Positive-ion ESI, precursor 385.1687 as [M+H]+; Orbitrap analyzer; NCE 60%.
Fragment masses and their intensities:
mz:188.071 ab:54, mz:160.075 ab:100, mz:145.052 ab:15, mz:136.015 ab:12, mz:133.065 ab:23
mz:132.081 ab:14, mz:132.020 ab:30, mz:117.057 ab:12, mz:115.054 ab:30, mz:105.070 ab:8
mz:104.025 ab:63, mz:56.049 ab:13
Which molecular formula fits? C20H24N4O2S. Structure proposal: Cc1csc(N2CCN(C(=O)c3ccc(C(=O)NC4CC4)cc3)CC2C)n1.
